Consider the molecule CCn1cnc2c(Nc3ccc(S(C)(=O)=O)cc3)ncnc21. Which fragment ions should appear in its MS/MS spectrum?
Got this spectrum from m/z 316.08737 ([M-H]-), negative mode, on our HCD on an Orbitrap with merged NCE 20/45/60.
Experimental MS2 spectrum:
major	316.08704, 237.10086
moderate	240.08758, 253.09580, 209.06982
